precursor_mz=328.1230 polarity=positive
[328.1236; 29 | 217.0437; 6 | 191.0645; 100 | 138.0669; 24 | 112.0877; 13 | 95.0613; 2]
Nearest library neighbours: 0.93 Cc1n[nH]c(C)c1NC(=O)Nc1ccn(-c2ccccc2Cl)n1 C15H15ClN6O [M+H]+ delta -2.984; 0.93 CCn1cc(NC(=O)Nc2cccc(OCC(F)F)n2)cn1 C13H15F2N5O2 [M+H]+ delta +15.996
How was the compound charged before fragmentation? [M+H]+
Elemental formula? C16H17N5OS
Precursor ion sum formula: C16H18N5OS+
Fragmentation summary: 191.0645 C10H11N2S+, 138.0669 C6H8N3O+, 112.0877 C5H10N3+
Predicted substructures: urea, benzene ring, pyrazole, thiazole
Resolved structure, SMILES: Cc1n[nH]c(C)c1NC(=O)Nc1ncc(Cc2ccccc2)s1
MS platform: Bruker timsTOF Pro 2
Energy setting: 20 eV
CCS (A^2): 182.5
